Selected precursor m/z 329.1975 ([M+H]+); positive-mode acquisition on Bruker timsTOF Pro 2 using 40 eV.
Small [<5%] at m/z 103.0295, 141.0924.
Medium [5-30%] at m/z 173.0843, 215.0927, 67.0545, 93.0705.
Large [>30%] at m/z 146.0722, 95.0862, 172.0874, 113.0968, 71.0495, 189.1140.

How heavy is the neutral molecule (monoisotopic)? 328.1899
Which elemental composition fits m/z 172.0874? C10H10N3+
The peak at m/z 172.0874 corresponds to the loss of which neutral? C8H15NO2
What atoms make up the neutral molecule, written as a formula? C18H24N4O2
Give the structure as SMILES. C1CN(c2ccc(C#N)cn2)CCN1C(=O)C1CCCOC1CC
